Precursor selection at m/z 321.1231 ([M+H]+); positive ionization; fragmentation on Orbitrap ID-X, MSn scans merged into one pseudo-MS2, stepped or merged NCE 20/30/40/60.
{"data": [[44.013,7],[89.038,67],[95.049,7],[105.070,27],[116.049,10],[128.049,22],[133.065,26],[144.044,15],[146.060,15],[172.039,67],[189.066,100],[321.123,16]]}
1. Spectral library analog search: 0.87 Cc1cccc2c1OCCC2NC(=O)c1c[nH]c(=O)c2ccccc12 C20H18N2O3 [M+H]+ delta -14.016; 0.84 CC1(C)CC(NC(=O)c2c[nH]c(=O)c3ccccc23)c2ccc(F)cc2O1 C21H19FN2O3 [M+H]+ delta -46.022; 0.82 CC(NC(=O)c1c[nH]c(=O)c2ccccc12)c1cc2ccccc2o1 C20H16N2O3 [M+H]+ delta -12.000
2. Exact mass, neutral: 320.1161
3. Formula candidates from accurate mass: C17H18F2N2S (-0.2 ppm), C19H16N2O3 (-0.8 ppm), C12H21F4O3P (-1.9 ppm); 28 CHNOPSFCl formulas within 5 ppm
4. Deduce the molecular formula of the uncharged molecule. C19H16N2O3
5. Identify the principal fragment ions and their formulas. 189.066 C10H9N2O2+; 172.039 C10H6NO2+; 133.065 C9H9O+; 105.070 C8H9+; 89.038 C7H5+
6. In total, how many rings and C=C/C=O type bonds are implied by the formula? 13
7. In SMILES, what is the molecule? CC1Oc2ccccc2C1NC(=O)c1c[nH]c(=O)c2ccccc12
